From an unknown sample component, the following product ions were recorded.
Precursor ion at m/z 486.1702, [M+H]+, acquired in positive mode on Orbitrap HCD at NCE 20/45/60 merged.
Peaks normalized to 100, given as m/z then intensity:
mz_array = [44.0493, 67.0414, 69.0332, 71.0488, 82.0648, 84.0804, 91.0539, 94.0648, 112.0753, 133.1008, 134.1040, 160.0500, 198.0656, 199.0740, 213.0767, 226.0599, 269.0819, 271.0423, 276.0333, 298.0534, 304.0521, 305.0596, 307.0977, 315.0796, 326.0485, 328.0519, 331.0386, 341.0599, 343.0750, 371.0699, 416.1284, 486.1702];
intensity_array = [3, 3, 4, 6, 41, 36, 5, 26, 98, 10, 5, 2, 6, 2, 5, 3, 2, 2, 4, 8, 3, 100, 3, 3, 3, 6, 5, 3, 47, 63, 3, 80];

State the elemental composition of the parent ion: C24H26ClFN5O3+
Major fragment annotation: 371.0699 C21H12ClN4O+; 112.0753 C6H10NO+; 82.0648 C5H8N+
Which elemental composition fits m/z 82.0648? C5H8N+
From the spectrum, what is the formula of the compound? C24H25ClFN5O3
Exam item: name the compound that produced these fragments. Afatinib
Can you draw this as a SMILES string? CN(C)CC=CC(=O)Nc1cc2c(Nc3ccc(F)c(Cl)c3)ncnc2cc1OC1CCOC1
